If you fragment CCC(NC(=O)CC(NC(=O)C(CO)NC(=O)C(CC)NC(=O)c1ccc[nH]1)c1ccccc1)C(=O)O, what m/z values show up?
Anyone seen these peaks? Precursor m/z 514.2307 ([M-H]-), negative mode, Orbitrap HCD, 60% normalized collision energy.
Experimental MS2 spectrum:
+++ (above 30% of base peak): 66.0348,102.0561,109.0408,131.0503,148.0280,158.0936,177.0669,188.1079.
